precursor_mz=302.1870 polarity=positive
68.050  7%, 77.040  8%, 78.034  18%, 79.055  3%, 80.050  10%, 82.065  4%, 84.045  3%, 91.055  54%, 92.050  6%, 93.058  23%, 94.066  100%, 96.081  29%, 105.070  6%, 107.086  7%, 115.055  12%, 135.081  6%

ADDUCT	[M+H]+
FORMULA	C17H23N3O2
PRECURSOR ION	C17H24N3O2+
GROUPS	methoxy; tertiary amine; benzene ring; pyrrolidine; imidazole
SMILES	COC1CC(c2ncc[nH]2)N(CCOc2cccc(C)c2)C1
INSTRUMENT	Bruker timsTOF Pro 2
COLLISION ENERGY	60 eV
CCS	173.9
